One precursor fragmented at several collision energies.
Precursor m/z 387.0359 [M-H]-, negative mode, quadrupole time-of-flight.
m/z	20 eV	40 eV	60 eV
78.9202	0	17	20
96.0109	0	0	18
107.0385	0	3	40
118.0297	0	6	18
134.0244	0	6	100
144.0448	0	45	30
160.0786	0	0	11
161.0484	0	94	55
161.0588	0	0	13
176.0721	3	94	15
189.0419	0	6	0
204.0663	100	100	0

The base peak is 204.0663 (C11H10NO3-) when the collision energy is low and 134.0244 (C7H4NO2-) when it is high.
FORMULA: C18H17BrN2O3
SMILES: COc1ccccc1NC(=O)C1CC(=O)N(c2ccccc2Br)C1
